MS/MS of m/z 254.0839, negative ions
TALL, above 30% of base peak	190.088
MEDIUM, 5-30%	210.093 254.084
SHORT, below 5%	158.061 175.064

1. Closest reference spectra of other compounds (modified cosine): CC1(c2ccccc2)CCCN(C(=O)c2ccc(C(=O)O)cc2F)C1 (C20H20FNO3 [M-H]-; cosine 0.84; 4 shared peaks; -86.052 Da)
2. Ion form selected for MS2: [M-H]-
3. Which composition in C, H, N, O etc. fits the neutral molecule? C12H14FNO4
4. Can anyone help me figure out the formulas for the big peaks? 210.093 C11H13FNO2-, 190.088 C11H12NO2-, 175.064 C10H9NO2-
5. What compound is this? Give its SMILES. CCC(OC)C(=O)Nc1ccc(C(=O)O)cc1F
6. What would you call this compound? 3-fluoro-4-(2-methoxybutanamido)benzoic acid
7. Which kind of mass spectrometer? Bruker timsTOF Pro 2
8. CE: 20 eV
